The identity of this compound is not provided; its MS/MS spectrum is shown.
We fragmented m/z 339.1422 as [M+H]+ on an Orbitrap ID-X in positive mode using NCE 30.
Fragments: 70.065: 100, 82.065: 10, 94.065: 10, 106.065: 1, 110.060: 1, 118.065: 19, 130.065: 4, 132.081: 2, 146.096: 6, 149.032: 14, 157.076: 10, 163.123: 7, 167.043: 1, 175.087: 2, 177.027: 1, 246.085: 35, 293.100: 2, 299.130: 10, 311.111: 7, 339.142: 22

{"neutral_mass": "338.1354", "fragments": "246.085 C10H11F3N3O+; 149.032 C5H4F3N2+; 118.065 C8H8N+; 94.065 C6H8N+; 70.065 C4H8N+", "diagnostic_ions": "70.065 = pyrrolinium (proline/pyrrolidine immonium)", "formula": "C16H17F3N4O", "groups": "amide, aniline nitrogen, benzene ring, pyrrolidine, pyrazole, trifluoromethyl", "smiles": "O=C(Cn1ccc(C(F)(F)F)n1)N1CCC(Nc2ccccc2)C1"}
